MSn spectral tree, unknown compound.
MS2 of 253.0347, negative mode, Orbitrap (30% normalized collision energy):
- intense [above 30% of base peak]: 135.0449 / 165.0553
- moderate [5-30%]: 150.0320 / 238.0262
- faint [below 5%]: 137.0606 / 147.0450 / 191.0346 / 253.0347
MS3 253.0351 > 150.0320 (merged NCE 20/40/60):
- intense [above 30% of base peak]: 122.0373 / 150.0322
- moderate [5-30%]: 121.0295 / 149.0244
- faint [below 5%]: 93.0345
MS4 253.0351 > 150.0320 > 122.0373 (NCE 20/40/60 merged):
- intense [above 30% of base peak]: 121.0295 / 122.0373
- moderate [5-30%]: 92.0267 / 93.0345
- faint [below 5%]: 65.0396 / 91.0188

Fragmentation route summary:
C11H9O7- -(C3H3O4)-> C8H6O3- -(CO)-> C7H6O2-
adduct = [M-H]-
formula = C11H10O7
np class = Polyketides; Cyclic polyketides; Phthalide derivatives
smiles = COc1c(C)c(O)c(C(=O)O)c2c1C(=O)OC2O
name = (+/-)-strobide B
